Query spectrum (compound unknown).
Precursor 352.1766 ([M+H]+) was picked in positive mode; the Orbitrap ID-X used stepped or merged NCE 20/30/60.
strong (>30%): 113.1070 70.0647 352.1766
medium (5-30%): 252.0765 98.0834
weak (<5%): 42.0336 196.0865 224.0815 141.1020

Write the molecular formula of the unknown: C19H21N5O2. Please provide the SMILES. CN1CCN(CC(=O)N2c3ccccc3C(=O)Nc3cccnc32)CC1. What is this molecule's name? pirenzepine.
